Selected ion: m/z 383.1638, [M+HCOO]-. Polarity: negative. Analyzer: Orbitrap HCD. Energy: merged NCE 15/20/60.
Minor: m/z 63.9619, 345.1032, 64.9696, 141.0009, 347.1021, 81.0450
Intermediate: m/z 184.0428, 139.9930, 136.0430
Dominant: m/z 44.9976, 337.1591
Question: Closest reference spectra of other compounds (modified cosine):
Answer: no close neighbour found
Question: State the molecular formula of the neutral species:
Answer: C17H26N2O3S
Question: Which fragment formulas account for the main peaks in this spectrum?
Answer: 337.1591 C17H25N2O3S-, 184.0428 C8H10NO2S-, 139.9930 C6H4O2S-, 136.0430 C4H10NO2S-, 63.9619 O2S-
Question: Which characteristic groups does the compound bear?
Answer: amide; sulfonamide; benzene ring
Question: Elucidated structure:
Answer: CCN(CC)S(=O)(=O)c1ccc(C(=O)NC2CCCCC2)cc1
